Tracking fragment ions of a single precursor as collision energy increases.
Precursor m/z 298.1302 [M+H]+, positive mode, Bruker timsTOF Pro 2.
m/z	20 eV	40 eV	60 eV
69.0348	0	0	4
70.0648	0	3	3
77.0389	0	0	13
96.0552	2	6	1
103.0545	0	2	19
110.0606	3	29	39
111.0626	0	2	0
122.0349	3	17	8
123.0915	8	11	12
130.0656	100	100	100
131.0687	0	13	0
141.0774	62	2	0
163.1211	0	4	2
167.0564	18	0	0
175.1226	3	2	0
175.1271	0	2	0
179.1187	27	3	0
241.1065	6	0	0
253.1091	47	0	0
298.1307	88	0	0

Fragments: 253.1091 C14H13N4O+; 167.0564 C6H7N4O2+; 141.0774 C5H9N4O+; 130.0656 C9H8N+; 122.0349 C5H4N3O+; 77.0389 C6H5+
Formula: C15H15N5O2
Smiles: NC(=O)Cn1cc(NC(=O)Cc2c[nH]c3ccccc23)cn1
Name: N-[1-(carbamoylmethyl)-1H-pyrazol-4-yl]-2-(1H-indol-3-yl)acetamide
